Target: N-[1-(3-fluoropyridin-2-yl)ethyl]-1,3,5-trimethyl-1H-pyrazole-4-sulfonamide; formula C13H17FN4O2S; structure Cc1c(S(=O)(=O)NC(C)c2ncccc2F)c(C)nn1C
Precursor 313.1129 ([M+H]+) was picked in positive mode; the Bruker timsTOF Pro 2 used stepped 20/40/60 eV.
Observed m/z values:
- major: 124.056 [C7H7FN+], 111.092 [C6H11N2+], 173.038 [C6H9N2O2S+], 203.029 [C7H8FN2O2S+]
- moderate: 125.063, 109.076 [C6H9N2+], 96.025 [C5H3FN+]
- minor: 190.065 [C6H12N3O2S+], 104.050 [C7H6N+], 313.113 [C13H18FN4O2S+], 98.040 [C5H5FN+], 77.039
CCS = 167.7
